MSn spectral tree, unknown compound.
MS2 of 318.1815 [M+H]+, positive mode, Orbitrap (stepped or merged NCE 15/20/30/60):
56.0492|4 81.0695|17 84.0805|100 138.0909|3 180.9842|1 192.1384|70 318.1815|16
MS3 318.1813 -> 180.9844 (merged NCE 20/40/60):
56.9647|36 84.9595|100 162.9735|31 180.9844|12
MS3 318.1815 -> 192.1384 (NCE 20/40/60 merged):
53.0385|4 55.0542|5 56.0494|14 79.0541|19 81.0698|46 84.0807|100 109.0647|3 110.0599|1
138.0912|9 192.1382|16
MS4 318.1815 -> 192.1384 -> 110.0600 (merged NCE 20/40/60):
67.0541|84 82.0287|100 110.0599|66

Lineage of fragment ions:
C17H24N3O3+ -(C5H6N2O2)-> C12H18NO+ -(C6H10)-> C6H8NO+
Q: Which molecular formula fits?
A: C17H23N3O3
Q: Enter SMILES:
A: COc1cncc(OC2CCCN(C(=O)C3CC=CCC3)C2)n1
